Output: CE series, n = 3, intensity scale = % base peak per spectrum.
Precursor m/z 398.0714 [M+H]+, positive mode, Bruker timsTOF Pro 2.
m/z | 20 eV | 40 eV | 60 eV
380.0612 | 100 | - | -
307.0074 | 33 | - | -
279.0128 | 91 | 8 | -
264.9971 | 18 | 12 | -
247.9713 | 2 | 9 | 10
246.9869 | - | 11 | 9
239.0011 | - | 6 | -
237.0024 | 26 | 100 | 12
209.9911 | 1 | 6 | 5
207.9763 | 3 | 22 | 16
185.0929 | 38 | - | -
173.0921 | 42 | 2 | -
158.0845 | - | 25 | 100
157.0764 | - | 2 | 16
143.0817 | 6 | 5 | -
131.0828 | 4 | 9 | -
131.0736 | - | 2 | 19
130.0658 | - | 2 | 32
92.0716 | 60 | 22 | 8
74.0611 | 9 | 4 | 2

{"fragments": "380.0612 C16H19BrN3O3+, 307.0074 C13H12BrN2O2+, 279.0128 C12H12BrN2O+, 264.9971 C11H10BrN2O+, 246.9869 C11H8BrN2+, 237.0024 C10H10BrN2+, 207.9763 C9H7BrN+, 185.0929 C8H13N2O3+", "formula": "C16H20BrN3O4", "smiles": "CC(=O)NC(Cc1c[nH]c2ccc(Br)cc12)C(=O)NC(CO)CO"}
